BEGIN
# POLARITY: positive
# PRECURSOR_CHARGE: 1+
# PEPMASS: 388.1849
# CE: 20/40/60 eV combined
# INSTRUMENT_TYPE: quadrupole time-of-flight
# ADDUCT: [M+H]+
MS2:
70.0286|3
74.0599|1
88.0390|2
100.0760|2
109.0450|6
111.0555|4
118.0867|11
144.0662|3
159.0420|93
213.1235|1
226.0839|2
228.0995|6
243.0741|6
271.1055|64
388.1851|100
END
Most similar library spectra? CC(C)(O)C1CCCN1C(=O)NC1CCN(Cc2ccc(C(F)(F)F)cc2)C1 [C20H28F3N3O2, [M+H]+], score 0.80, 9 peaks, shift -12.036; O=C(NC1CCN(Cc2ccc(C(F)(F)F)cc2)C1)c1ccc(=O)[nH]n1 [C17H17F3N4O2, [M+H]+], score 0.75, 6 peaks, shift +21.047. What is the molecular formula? C18H24F3N3O3. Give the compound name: 2-(hydroxymethyl)-N-(1-{[4-(trifluoromethyl)phenyl]methyl}pyrrolidin-3-yl)morpholine-4-carboxamide. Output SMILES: O=C(NC1CCN(Cc2ccc(C(F)(F)F)cc2)C1)N1CCOC(CO)C1.
